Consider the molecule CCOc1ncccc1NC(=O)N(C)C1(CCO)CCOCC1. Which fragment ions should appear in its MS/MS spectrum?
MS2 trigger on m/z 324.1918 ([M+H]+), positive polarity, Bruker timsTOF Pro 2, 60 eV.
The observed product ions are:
65.038; I=3 C5H5+ | 66.046; I=2 C5H6+ | 67.054; I=6 C5H7+ | 77.038; I=39 C6H5+ | 79.054; I=58 C6H7+ | 81.070; I=60 C6H9+ | 83.060; I=3 C4H7N2+ | 91.029; I=7 C5H3N2+ | 91.054; I=17 C7H7+ | 93.045; I=82 C5H5N2+ | 109.040; I=4 C5H5N2O+ | 110.047; I=8 C5H6N2O+ | 111.056; I=100 C5H7N2O+ | 119.024; I=11 C6H3N2O+ | 137.035; I=18 C6H5N2O2+
CCS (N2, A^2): 180.2
